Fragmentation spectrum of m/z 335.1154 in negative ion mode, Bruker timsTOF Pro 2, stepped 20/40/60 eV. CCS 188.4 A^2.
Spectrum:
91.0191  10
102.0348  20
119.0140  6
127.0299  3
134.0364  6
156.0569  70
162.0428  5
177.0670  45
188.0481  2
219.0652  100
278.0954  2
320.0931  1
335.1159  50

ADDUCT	[M-H]-
NEUTRAL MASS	336.1222
PRECURSOR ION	C18H15N4O3-
FRAGMENTS	177.0670 C9H9N2O2-; 156.0569 C9H6N3-; 119.0140 C7H3O2-; 102.0348 C7H4N-; 91.0191 C6H3O-
FORMULA	C18H16N4O3
RDBE	13
GROUPS	methoxy, aniline nitrogen, nitrile, benzene ring
SMILES	COc1cccc(-c2nnc(NCc3cccc(C#N)c3)o2)c1OC
